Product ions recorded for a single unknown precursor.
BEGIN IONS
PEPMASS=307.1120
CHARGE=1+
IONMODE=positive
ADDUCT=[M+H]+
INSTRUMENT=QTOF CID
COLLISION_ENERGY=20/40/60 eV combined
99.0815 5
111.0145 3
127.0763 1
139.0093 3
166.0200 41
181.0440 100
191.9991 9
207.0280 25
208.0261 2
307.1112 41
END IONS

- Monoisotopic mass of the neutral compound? 306.1038
- Annotate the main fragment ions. 191.9991 C8H4N2O2S+; 181.0440 C8H9N2OS+; 166.0200 C7H6N2OS+; 99.0815 C6H11O+
- Name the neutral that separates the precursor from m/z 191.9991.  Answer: C7H15O
- Molecular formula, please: C15H18N2O3S
- Report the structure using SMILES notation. COc1cccc2sc(NC(=O)C3CCCOC3C)nc12
